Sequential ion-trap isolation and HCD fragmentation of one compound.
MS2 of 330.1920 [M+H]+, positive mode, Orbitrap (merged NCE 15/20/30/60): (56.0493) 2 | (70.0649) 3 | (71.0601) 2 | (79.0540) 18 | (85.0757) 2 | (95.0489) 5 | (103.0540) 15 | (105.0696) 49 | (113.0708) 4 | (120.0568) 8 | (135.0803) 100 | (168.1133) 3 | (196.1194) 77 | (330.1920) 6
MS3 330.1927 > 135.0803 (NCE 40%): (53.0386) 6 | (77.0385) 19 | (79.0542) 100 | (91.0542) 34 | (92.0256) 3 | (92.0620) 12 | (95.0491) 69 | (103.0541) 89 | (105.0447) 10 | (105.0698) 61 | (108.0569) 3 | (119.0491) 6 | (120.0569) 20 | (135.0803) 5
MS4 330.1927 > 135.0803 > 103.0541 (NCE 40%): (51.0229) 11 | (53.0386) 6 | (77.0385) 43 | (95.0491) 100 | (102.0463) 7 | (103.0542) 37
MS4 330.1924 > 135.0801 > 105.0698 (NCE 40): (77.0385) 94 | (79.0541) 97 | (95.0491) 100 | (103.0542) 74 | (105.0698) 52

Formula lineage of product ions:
C17H24N5O2+ -(C8H13N5O)-> C9H11O+ -(CH4O)-> C8H7+
C17H24N5O2+ -(C8H13N5O)-> C9H11O+ -(CH2O)-> C8H9+
Question: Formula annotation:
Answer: C17H23N5O2
Question: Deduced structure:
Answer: C1CN(C(=O)c2cnnn2C)CCN1C(C)c1cccc(OC)c1
